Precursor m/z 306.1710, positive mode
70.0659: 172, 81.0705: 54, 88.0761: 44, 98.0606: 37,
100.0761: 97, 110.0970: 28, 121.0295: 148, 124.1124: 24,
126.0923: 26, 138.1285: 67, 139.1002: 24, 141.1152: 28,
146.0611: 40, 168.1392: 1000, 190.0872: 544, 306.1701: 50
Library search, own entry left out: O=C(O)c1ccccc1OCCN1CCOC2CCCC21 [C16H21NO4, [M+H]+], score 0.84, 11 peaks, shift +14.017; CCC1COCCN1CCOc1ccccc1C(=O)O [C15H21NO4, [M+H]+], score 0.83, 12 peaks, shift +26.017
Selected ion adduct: [M+H]+
Top-ranked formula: C17H23NO4
What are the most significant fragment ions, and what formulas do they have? 190.0872 C11H12NO2+; 168.1392 C10H18NO+; 121.0295 C7H5O2+; 100.0761 C5H10NO+; 70.0659 C4H8N+
In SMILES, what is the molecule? C1CCCC2OCCN(CCOc3ccccc3C(=O)O)C12
Common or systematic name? 2-[2-(octahydro-2H-1,4-benzoxazin-4-yl)ethoxy]benzoic acid
Instrument: Bruker timsTOF Pro 2
CE: 40 eV
Collision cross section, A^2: 167.5
